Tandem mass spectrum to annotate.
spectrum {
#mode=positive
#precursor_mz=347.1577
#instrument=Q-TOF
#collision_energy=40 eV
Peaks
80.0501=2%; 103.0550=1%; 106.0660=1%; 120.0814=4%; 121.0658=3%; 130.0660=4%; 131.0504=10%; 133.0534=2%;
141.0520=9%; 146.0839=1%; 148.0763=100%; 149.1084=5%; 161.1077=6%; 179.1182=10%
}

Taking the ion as [M+H]+, the neutral mass is 347.1577 - 1.0073 = 346.1504 Da.
Searched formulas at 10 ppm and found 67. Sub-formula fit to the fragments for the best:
C16H21F3N2O3 0.0 ppm, 100%
C14H18N8O3 +0.7 ppm, 100%
C12H20F2N8S +1.3 ppm, 100%
C19H20F2N2O2 +3.3 ppm, 100%
Coverage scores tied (C19H20F2N2O2, C14H18N8O3); formula set to C19H20F2N2O2 (+3.3 ppm, RDBE 10).
The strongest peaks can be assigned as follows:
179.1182 C10H15N2O+, loss of C9H6F2O
161.1077 C10H13N2+, loss of C9H8F2O2
141.0520 C8H7F2+, loss of C11H14N2O2
The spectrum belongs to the C19H20F2N2O2 compound C(Cc1cccc(F)c1F)C(=O)N(C)C1CCOC1c1cccnc1.
